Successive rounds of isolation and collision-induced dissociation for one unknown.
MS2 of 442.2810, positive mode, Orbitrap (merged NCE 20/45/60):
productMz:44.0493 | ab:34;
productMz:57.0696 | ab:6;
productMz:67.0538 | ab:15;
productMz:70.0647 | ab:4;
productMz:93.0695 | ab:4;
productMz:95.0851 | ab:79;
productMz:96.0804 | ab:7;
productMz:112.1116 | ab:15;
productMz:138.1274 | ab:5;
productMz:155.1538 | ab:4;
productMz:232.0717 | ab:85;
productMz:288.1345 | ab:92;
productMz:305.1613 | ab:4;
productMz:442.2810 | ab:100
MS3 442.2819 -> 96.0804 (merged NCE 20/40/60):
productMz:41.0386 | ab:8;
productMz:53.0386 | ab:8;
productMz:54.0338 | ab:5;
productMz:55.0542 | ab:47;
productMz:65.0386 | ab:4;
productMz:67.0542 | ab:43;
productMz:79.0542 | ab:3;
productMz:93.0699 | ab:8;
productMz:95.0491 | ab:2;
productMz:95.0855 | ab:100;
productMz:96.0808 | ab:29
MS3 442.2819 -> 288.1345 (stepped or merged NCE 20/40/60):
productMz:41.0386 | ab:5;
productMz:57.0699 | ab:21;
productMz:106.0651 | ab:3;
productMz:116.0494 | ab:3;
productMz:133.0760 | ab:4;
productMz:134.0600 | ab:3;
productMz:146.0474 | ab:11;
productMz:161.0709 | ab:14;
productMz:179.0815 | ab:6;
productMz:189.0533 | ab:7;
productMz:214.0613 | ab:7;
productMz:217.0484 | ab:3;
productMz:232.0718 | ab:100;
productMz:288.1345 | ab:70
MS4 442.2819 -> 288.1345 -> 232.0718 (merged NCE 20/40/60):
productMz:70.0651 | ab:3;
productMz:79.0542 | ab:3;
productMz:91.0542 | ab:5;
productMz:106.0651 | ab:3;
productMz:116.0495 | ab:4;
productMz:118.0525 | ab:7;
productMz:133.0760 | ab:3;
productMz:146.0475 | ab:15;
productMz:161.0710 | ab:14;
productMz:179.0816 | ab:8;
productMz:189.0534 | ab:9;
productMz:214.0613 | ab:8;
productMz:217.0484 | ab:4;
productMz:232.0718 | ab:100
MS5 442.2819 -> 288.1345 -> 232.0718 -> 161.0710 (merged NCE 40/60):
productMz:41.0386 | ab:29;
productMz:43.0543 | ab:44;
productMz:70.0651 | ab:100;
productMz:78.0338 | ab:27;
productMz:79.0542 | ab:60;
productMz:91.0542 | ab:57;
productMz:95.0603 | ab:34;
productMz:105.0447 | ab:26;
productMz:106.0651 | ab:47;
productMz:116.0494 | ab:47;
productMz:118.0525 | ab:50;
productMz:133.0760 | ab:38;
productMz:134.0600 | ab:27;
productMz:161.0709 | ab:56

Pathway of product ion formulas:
C24H36N5O3+ -(C18H26N4O3)-> C6H10N+
C24H36N5O3+ -(C9H18N2)-> C15H18N3O3+ -(C4H8)-> C11H10N3O3+
Q: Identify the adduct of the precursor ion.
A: [M+H]+
Q: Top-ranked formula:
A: C24H35N5O3
Q: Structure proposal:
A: CC(C)Cn1c(=O)[nH]c(=O)c2c(C(=O)N3CCCC34CCN(C)CC4)cc(C(C)C)nc21
